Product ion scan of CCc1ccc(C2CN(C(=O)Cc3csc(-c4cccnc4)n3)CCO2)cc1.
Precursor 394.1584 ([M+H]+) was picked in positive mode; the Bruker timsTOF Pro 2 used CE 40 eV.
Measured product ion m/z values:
117.0706: 0.05 C9H9+
119.0862: 0.04 C9H11+
129.0706: 0.07 C10H9+
130.0674: 0.05
133.1019: 0.04 C10H13+
145.0921: 0.11
147.1057: 0.12 C10H13N+
160.1128: 0.05 C11H14N+
174.1289: 0.11 C12H16N+
175.0336: 1.00 C9H7N2S+
192.1392: 0.77 C12H18NO+
200.1078: 0.04 C13H14NO+
202.0444: 0.04 C10H8N3S+
203.0286: 0.41 C10H7N2OS+
218.1184: 0.05 C13H16NO2+
221.0389: 0.05
246.0702: 0.08 C12H12N3OS+
247.0573: 0.06
332.1221: 0.05 C20H18N3S+
376.1494: 0.20 C22H22N3OS+
